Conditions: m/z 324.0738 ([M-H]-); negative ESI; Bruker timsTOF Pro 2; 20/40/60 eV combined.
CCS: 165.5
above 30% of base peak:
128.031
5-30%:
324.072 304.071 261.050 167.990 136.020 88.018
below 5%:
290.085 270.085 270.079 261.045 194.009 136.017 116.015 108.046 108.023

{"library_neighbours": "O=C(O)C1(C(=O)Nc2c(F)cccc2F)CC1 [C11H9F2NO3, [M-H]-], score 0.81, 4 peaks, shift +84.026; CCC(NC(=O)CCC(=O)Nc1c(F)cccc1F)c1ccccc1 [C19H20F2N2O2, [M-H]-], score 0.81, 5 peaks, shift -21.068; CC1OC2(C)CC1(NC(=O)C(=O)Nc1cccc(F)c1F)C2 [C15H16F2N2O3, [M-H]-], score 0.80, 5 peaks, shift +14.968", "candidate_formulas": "C13H19ClF2NO2P (+0.2 ppm), C13H13F2N5OS (+0.6 ppm), C8H16F4N3O4P (-1.2 ppm), C10H20ClN5OS2 (+4.0 ppm), C10H14ClF6N3 (+9.3 ppm); 65 CHNOPSFCl formulas within 10 ppm", "formula": "C13H13F2N5OS", "precursor_ion": "C13H12F2N5OS-", "fragments": "136.020 C7H3FNO-, 128.031 C6H4F2N-, 88.018 C6H2N-", "smiles": "O=C(CSCc1nnnn1C1CC1)Nc1ccc(F)cc1F"}
